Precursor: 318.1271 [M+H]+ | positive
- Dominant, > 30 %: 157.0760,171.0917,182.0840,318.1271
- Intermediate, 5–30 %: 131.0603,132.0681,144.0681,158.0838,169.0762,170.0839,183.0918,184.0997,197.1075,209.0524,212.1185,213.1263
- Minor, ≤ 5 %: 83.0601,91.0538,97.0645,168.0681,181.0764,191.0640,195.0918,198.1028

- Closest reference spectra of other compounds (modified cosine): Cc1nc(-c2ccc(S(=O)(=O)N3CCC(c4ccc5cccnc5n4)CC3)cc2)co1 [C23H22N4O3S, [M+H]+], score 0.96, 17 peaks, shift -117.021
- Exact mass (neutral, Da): 317.1198
- Best-fit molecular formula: C16H19N3O2S
- Enter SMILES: O=S(=O)(C1CC1)N1CCC(c2ccc3cccnc3n2)CC1
- Instrument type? Orbitrap ID-X
- Collision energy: NCE 45
